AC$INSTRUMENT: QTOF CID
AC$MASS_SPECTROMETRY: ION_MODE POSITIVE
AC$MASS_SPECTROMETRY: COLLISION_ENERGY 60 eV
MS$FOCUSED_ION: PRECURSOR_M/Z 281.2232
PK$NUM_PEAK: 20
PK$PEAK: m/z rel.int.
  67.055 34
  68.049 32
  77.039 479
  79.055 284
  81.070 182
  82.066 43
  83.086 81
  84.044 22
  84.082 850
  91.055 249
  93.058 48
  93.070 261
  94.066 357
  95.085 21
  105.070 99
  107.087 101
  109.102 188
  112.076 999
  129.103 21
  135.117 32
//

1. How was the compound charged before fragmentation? [M+H]+
2. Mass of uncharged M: 280.2151
3. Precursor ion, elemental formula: C16H29N2O2+
4. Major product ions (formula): 112.076 C6H10NO+, 94.066 C6H8N+, 84.082 C5H10N+, 79.055 C6H7+, 77.039 C6H5+
5. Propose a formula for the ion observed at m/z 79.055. C6H7+
6. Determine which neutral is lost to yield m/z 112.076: C10H19NO
7. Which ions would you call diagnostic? 84.082 = tetrahydropyridinium (piperidine type)
8. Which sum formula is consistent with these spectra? C16H28N2O2
9. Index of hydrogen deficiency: 4
10. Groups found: amide; piperidine
11. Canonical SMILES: CC(CC(=O)N1CCC(C(N)=O)CC1)C1CCCCC1
